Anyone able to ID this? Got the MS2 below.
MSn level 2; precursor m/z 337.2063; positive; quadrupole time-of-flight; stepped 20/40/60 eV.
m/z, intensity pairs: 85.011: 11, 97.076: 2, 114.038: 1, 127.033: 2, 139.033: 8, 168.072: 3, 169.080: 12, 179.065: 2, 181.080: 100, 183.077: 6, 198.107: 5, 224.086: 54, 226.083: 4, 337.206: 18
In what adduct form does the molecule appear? [M+H]+
Neutral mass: 336.1984
Give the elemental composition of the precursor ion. C17H29N4OS+
Fragment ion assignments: 224.086 C10H14N3OS+; 198.107 C9H16N3S+; 181.080 C9H13N2S+; 169.080 C8H13N2S+; 139.033 C6H7N2S+
Peak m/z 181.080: C9H13N2S+
Which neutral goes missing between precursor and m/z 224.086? C7H15N
Which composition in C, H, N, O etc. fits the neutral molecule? C17H28N4OS
What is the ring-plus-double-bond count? 6
Contained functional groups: urea, pyrrolidine, thiazole
Tentative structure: CC1CCCC(NC(=O)NCCc2csc(N3CCCC3)n2)C1
